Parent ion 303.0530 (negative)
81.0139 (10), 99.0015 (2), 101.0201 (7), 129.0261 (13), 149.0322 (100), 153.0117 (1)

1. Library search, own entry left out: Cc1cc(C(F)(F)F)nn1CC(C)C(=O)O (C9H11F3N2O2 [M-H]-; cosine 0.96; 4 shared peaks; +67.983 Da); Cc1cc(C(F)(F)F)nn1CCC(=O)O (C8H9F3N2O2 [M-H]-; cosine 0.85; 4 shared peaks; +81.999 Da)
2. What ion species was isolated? [M-H]-
3. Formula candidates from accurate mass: C9H8N10OS (-0.2 ppm), C11H11F3N4OS (-1.0 ppm), C8H18ClFN4OS2 (+2.7 ppm), C15H13ClN2O3 (-3.9 ppm), C13H12ClF3N2O (+4.1 ppm); 35 CHNOPSFCl formulas within 5 ppm
4. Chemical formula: C11H11F3N4OS
5. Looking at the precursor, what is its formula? C11H10F3N4OS-
6. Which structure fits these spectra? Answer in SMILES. Cc1cc(C(F)(F)F)nn1CCC(=O)Nc1nccs1
7. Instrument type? Orbitrap ID-X
8. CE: 60% (normalized)
